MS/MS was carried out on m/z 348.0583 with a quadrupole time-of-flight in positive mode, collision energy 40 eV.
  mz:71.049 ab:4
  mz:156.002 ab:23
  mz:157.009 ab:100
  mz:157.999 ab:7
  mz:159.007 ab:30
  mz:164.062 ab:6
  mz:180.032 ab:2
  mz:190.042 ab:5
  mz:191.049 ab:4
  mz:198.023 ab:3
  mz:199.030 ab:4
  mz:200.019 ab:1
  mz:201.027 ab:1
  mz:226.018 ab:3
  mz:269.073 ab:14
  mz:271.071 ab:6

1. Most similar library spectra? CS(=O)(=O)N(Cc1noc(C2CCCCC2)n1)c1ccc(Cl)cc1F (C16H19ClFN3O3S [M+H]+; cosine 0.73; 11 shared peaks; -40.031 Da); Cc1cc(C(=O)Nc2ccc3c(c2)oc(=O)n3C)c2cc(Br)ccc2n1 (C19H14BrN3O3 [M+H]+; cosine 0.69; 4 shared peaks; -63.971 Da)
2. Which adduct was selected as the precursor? [M+H]+
3. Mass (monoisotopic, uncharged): 347.0507
4. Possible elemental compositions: C13H15ClFN3O3S (+1.0 ppm), C9H16F2N3O5PS (-1.8 ppm), C11H17ClF2NO5P (+2.7 ppm), C13H18ClN3O2S2 (-5.4 ppm); 108 CHNOPSFCl formulas within 10 ppm
5. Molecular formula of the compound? C13H15ClFN3O3S
6. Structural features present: aniline nitrogen, sulfonamide, benzene ring, aryl fluoride, aryl chloride
7. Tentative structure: c1(N(Cc2noc(CCC)n2)S(C)(=O)=O)ccc(Cl)cc1F
